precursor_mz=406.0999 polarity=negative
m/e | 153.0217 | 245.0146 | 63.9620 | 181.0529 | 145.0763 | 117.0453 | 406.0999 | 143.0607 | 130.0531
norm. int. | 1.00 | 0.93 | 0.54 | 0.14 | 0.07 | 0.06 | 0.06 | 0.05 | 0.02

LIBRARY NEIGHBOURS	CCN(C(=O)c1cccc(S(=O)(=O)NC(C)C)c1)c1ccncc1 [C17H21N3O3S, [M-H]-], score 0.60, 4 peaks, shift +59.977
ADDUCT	[M-H]-
FORMULA	C19H22ClN3O3S
RDBE	10
GROUPS	aniline nitrogen, sulfonamide, urea, benzene ring, aryl chloride
SMILES	O=C(NCCCc1ccccc1)Nc1ccc(Cl)c(N2CCCS2(=O)=O)c1
INSTRUMENT	Orbitrap ID-X, MSn scans merged into one pseudo-MS2
COLLISION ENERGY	merged NCE 20/30/40/60
